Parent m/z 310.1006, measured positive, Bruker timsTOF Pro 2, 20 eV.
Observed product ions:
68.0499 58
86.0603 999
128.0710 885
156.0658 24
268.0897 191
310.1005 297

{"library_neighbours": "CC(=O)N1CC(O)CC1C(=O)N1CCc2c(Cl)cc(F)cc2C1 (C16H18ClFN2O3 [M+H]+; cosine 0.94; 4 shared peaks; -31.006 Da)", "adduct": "[M+H]+", "formula": "C14H13F2N3O3", "fragments": "268.0897 C12H12F2N3O2+, 128.0710 C6H10NO2+, 86.0603 C4H8NO+, 68.0499 C4H6N+", "neutral_losses": "C2H2O (ketene) to 268.0897", "smiles": "CC(=O)N1CC(O)CC1c1nc(-c2ccc(F)c(F)c2)no1"}
